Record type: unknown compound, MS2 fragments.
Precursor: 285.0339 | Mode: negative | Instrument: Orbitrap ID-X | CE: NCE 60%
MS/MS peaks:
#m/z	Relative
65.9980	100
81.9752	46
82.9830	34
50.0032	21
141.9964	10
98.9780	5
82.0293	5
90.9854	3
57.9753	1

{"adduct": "[M-H]-", "precursor_ion": "C14H9N2O3S-", "formula": "C14H10N2O3S", "smiles": "COC(=O)c1csc(C(=O)c2c[nH]c3ccccc23)n1"}
